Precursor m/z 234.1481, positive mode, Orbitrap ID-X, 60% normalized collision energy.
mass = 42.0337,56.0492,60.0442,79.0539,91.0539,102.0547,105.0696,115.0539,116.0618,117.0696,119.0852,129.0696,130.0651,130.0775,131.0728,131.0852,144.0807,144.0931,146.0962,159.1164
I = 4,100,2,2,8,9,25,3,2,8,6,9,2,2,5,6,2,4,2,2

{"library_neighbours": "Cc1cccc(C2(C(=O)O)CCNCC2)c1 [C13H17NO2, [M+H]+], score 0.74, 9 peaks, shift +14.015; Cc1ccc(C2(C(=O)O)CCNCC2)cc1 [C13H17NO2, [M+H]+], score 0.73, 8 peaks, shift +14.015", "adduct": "[M+H]+", "formula": "C14H19NO2", "diagnostic_ions": "91.0539 = benzyl/tropylium", "smiles": "C(=O)(O)CN1CC(c2ccccc2C)CC1C"}
